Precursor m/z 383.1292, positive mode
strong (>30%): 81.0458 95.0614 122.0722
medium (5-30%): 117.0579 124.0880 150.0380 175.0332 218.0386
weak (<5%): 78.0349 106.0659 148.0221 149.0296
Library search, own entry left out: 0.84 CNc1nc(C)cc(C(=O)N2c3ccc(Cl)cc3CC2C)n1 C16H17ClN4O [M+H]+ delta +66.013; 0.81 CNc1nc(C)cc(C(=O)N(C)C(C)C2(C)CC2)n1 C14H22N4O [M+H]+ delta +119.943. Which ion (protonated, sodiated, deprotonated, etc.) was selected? [M+H]+. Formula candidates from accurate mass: C18H18N6O2S (+1.9 ppm), C15H22N6O2S2 (-6.9 ppm), C13H22F4O8 (-8.3 ppm); 148 CHNOPSFCl formulas within 10 ppm. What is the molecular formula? C18H18N6O2S. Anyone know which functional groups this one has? amide; benzene ring; thiazole; pyrimidine. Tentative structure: CNc1nc(C)cc(C(=O)Nc2nc(-c3ccc(NC(C)=O)cc3)cs2)n1. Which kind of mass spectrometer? Bruker timsTOF Pro 2. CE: 60 eV. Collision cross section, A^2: 148.9.
